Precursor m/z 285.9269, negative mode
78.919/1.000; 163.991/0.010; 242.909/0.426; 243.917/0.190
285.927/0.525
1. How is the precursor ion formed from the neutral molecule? [M-H]-
2. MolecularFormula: C10H7BrClNO2
3. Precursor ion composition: C10H6BrClNO2-
4. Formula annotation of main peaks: 243.917 C8H4BrClNO-, 242.909 C8H3BrClNO-, 78.919 Br-
5. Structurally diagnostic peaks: 78.919 = bromide
6. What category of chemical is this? Indoles and derivatives / Indoles
7. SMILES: CC(=O)Oc1c[nH]c2ccc(Br)c(Cl)c12
8. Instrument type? Orbitrap ID-X
9. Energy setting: NCE 20/30/60 merged
